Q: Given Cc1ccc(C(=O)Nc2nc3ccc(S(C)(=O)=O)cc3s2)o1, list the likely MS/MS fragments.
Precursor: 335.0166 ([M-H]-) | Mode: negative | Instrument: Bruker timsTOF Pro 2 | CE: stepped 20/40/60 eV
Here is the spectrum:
mass <- c(148.010, 149.036, 162.998, 225.988, 226.995, 256.032, 335.017)
I <- c(0.14, 0.13, 0.03, 0.04, 0.04, 0.69, 1.00)
ann <- c("C7H4N2S-", NA, NA, "C8H6N2O2S2-", "C8H7N2O2S2-", "C13H8N2O2S-", "C14H11N2O4S2-")
